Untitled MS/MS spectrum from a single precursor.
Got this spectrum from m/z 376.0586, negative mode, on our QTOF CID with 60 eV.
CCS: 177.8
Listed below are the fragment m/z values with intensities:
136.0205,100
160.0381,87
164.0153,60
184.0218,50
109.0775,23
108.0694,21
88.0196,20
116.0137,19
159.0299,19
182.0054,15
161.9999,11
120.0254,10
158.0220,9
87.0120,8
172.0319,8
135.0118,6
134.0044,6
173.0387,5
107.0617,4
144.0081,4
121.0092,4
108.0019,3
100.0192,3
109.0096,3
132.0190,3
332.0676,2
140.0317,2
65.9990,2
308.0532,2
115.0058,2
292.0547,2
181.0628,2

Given [M-H]-, one obtains M = 376.0586 + 1.0073 = 377.0659 Da.
Of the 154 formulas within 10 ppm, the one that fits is C14H14F3N3O4S (+0.4 ppm, RDBE 8).
Fragment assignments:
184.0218 C8H4F2NO2-, loss of C6H9FN2O2S
164.0153 C8H3FNO2-, loss of C6H10F2N2O2S
160.0381 C7H5F3N-, loss of C7H8N2O4S
116.0137 C7H2NO-, loss of C7H11F3N2O3S
109.0775 C6H9N2-, loss of C8H4F3NO4S
108.0694 C6H8N2-, loss of C8H5F3NO4S
88.0196 C6H2N-, loss of C8H11F3N2O4S
Fragment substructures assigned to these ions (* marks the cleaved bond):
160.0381 *Nc1ccc(*)c(C(F)(F)F)c1
109.0775 *c1c(C)nn(C)c1C
108.0694 *c1c(C)nn(C)c1C
Best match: Cc1nn(C)c(C)c1S(=O)(=O)Nc1ccc(C(=O)O)c(C(F)(F)F)c1 [C14H14F3N3O4S]
